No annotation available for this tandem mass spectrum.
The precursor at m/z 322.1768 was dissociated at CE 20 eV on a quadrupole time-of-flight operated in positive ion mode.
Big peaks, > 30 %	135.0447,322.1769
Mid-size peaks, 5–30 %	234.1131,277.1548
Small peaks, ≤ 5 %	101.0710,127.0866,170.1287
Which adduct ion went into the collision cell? [M+H]+
Monoisotopic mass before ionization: 321.1689
Determine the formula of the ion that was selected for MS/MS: C16H24N3O4+
Identify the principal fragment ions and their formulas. 277.1548 C15H21N2O3+, 234.1131 C13H16NO3+, 135.0447 C8H7O2+
Formula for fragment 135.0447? C8H7O2+
Losses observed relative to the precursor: CH3NO (formamide (or NH3 + CO)) to 277.1548
Are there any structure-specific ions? 135.0447 = methylenedioxybenzyl or methoxybenzoyl
Neutral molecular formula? C16H23N3O4
Number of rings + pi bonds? 7
Which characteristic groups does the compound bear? amide; methoxy; tertiary amine; benzene ring; morpholine
Tentative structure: CN(CC(N)=O)CC1CN(C(=O)c2ccc(OC)cc2)CCO1
What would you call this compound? 2-({[4-(4-methoxybenzoyl)morpholin-2-yl]methyl}(methyl)amino)acetamide
